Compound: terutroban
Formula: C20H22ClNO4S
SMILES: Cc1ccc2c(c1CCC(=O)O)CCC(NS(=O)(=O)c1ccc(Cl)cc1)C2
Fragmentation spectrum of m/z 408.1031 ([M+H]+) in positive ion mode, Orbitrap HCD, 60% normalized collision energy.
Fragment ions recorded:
(129.070, 4) "C10H9+", (142.078, 15) "C11H10+", (143.086, 3) "C11H11+", (155.085, 24) "C12H11+", (156.093, 2) "C12H12+", (157.101, 100) "C12H13+", (166.078, 5) "C13H10+", (171.117, 4) "C13H15+", (181.101, 14) "C14H13+", (199.112, 2) "C14H15O+"
